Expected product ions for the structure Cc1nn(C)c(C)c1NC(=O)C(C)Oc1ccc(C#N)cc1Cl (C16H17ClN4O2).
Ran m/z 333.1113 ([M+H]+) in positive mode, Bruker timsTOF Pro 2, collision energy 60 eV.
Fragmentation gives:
high, above 30% of base peak: 124.087 [C6H10N3+]; 152.083 [C7H10N3O+] | mid, 5-30%: 82.065; 83.061; 84.069; 95.062 [C5H7N2+]; 107.061 [C6H7N2+]; 109.077 [C6H9N2+]; 110.072 [C5H8N3+]; 135.091; 166.098 [C8H12N3O+]; 180.113 [C9H14N3O+] | low, below 5%: 80.050 [C5H6N+]; 81.058; 94.066 [C6H8N+]; 97.076 [C5H9N2+]; 111.093 [C6H11N2+]; 123.093; 135.056; 137.058
